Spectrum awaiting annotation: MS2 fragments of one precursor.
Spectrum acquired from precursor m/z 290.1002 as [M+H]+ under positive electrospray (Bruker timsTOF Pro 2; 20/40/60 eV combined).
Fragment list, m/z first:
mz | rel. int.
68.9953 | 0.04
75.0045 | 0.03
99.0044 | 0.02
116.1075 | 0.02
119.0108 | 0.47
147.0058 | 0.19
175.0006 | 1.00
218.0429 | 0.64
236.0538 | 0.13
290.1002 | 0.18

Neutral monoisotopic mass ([M+H]+): 290.1002 - 1.0073 = 289.0929 Da
With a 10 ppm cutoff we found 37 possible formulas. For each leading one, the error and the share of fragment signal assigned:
C13H14F3NO3 +1.2 ppm, 100%
C8H12FN7O4 -1.9 ppm, 100%
C11H11N7O3 +2.0 ppm, 100%
C9H16N5O4P -3.7 ppm, 100%
C10H16ClN5O3 -4.3 ppm, 100%
Tie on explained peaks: C13H14F3NO3 vs C11H11N7O3. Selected C13H14F3NO3 at +1.2 ppm, RDBE 6.
Assign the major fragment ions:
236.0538 C9H9F3NO3+, loss of C4H6
218.0429 C9H7F3NO2+, loss of C4H8O
175.0006 C7H2F3O2+, loss of C6H13NO
147.0058 C6H2F3O+, loss of C7H13NO2
119.0108 C5H2F3+, loss of C8H13NO3
Interpreted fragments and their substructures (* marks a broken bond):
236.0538 *OCCN(*)C(=O)c1cc(F)c(F)c(O)c1F
175.0006 *C(=O)c1cc(F)c(F)c(O)c1F
147.0058 *c1cc(F)c(F)c(O)c1F
Compound: 2,3,6-trifluoro-5-(5-methyl-1,4-oxazepane-4-carbonyl)phenol. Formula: C13H14F3NO3. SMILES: CC1CCOCCN1C(=O)c1cc(F)c(F)c(O)c1F.
